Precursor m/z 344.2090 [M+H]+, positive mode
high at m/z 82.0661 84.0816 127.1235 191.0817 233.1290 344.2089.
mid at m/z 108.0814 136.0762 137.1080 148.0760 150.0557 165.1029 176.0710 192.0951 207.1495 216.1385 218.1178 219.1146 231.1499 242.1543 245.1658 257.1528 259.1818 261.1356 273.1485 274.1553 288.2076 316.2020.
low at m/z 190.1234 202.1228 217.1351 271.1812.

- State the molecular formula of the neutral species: C18H25N5O2
- Are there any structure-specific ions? 84.0816 = tetrahydropyridinium (piperidine type)
- Notes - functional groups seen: amide; secondary amine; benzene ring; piperidine
- Structure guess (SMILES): c1(OCCC)ccccc1NC(=O)c1nnn(C2CCNCC2)c1C
- Instrument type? Bruker timsTOF Pro 2
- Which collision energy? 20 eV
- Collision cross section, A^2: 198.8
